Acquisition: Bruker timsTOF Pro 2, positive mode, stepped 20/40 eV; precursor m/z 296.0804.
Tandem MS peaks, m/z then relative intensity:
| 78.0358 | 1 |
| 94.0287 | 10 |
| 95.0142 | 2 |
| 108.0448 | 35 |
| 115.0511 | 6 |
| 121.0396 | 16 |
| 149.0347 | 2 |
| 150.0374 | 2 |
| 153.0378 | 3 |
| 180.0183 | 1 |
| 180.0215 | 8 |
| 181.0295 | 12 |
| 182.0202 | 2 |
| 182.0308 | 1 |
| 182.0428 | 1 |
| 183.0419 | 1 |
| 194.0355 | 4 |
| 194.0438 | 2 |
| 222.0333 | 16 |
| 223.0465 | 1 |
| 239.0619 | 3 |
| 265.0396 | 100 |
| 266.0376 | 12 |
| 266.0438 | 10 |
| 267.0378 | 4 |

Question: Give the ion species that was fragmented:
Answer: [M+H]+
Question: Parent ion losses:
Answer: CH5N (methylamine) to 265.0396
Question: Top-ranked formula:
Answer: C11H13N5O3S
Question: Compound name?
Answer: 1-(2-{[5-(furan-2-yl)-4-methyl-4H-1,2,4-triazol-3-yl]sulfanyl}acetyl)-3-methylurea
Question: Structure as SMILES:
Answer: CNC(=O)NC(=O)CSc1nnc(-c2ccco2)n1C
